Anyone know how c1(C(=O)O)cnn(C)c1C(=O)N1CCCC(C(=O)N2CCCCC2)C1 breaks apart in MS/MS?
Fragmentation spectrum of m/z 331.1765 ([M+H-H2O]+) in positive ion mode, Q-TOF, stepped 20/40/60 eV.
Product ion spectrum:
[193.135, 100] = C11H17N2O+; [149.108, 47] = C9H13N2+; [151.051, 16] = C7H7N2O2+; [94.030, 13] = C5H4NO+; [181.135, 12] = C10H17N2O+; [122.025, 12] = C6H4NO2+; [109.077, 10] = C6H9N2+; [175.124, 10] = C11H15N2+; [94.066, 7] = C6H8N+; [121.077, 6] = C7H9N2+; [97.066, 4] = C6H9O+
